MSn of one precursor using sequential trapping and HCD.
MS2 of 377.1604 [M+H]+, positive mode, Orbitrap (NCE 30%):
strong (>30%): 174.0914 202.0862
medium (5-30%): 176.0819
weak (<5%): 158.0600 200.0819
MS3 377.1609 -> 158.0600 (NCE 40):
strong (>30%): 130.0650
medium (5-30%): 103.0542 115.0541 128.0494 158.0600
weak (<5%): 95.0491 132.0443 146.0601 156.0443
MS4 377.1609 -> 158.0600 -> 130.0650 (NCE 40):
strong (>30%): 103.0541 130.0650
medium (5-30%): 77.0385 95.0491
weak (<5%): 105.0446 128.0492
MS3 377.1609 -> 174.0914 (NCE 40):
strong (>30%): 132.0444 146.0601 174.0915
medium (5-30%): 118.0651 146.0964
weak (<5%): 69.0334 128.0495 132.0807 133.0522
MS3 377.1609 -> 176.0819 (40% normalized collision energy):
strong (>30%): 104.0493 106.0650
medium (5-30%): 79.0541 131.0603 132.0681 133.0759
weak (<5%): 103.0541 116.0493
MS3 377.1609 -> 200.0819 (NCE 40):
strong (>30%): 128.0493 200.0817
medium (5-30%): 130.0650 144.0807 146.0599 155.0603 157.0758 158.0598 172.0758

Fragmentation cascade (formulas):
C21H21N4O3+ -(C11H13N3O2)-> C10H8NO+ -(CO)-> C9H8N+
C21H21N4O3+ -(C10H9N3O2)-> C11H12NO+
C21H21N4O3+ -(C12H11NO2)-> C9H10N3O+
C21H21N4O3+ -(C10H11NO2)-> C11H10N3O+
{"formula": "C21H20N4O3", "smiles": "O=C(CCC1Cc2ccccc2NC1=O)Nc1c(-c2ccccc2)[nH][nH]c1=O"}
